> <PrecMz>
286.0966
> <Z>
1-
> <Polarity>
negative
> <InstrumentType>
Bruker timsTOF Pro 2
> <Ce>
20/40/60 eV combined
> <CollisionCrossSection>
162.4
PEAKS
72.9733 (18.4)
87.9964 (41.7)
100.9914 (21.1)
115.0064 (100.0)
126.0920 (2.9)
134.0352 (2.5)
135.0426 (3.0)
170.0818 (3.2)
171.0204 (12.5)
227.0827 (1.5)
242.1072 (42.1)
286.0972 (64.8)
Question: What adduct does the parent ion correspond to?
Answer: [M-H]-
Question: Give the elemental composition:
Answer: C12H18ClN3O3
Question: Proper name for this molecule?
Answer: (2S)-2-[1-(4-chloro-1-methyl-1H-pyrazol-5-yl)-N-methylformamido]-4-methylpentanoic acid
Question: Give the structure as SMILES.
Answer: Cn1ncc(Cl)c1C(=O)N(C)C(CC(C)C)C(=O)O
